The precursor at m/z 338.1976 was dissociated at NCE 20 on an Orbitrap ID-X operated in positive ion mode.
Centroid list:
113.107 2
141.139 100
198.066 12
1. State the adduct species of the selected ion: [M+H]+
2. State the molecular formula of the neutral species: C19H23N5O
3. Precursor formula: C19H24N5O+
4. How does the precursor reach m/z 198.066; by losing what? C8H16N2
5. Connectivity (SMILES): O=C(Nc1ccc(-c2ccccc2)nn1)N1CCC(N2CCCC2)C1
